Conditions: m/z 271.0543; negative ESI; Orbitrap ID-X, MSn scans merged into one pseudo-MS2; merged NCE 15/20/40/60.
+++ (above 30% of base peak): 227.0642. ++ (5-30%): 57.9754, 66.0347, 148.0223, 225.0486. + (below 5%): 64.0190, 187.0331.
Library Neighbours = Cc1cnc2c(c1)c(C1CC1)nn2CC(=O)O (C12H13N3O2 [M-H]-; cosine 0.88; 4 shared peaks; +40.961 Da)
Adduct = [M-H]-
Formula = C14H12N2O2S
Neutral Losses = CO2 (carbon dioxide) to 227.0642; CH2O2 (formic acid (or H2O + CO)) to 225.0486
Groups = carboxylic acid, pyridine, thiophene
Smiles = c12nc(C)cc(C)c1c(-n1cccc1)c(C(=O)O)s2
